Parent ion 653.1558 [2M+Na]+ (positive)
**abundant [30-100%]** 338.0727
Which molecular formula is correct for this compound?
C13H12F3N3O3
Index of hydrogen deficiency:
8
MS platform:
Bruker timsTOF Pro 2
CE:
20 eV
CCS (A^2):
228.6
